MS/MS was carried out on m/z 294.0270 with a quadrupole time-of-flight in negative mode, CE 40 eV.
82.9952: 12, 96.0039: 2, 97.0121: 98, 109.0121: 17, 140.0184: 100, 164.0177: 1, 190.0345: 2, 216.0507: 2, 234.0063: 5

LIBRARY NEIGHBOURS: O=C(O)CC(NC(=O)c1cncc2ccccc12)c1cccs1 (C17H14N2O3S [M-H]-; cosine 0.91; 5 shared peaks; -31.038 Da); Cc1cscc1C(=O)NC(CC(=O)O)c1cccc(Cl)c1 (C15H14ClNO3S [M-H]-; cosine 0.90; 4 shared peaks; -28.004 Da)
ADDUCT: [M-H]-
CANDIDATE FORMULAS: C9H10FNO9 (+1.1 ppm), C13H13NO3S2 (+2.0 ppm), C8H14ClN5OS2 (+4.9 ppm), C11H10FN5S2 (-6.4 ppm), C11H4F3N5O2 (+8.7 ppm); 49 CHNOPSFCl formulas within 10 ppm
FORMULA: C13H13NO3S2
GROUPS: carboxylic acid, amide, thiophene
SMILES: Cc1cscc1C(=O)NC(CC(=O)O)c1cccs1
NAME: 3-[(4-methylthiophen-3-yl)formamido]-3-(thiophen-2-yl)propanoic acid
